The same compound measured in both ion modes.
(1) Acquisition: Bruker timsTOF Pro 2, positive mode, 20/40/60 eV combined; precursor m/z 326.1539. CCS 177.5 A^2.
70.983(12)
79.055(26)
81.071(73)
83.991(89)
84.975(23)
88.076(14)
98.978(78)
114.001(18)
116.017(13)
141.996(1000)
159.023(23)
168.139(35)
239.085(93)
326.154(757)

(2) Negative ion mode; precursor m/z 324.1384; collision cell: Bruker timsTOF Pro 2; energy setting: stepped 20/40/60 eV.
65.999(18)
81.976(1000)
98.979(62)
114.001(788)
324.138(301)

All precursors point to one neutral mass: 325.1466 from 326.1539 as [M+H]+; 325.1457 from 324.1384 as [M-H]-.
formula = C15H23N3O3S
fragments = from the [M+H]+ precursor, 239.085 C11H15N2O2S+, 141.996 C5H4NO2S+, 98.978 C3HNOS+, 83.991 C3H2NS+, 81.071 C6H9+
smiles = COc1cc(C(=O)NC2CC(N3CCOCC3)C2(C)C)sn1
name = N-[2,2-dimethyl-3-(morpholin-4-yl)cyclobutyl]-3-methoxy-1,2-thiazole-5-carboxamide
